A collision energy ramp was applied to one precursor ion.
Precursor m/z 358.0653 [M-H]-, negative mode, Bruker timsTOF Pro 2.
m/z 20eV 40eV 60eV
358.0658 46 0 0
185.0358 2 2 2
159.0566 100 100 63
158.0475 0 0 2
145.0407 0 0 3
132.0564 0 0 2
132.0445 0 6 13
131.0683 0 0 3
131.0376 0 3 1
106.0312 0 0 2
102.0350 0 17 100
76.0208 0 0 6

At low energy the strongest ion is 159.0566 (C9H7N2O-), but at high energy 102.0350 (C7H4N-) outgrows it.
Which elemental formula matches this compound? C17H11F2N3O4. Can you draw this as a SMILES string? O=C(Cc1n[nH]c(=O)c2ccccc12)Nc1ccc2c(c1)OC(F)(F)O2.
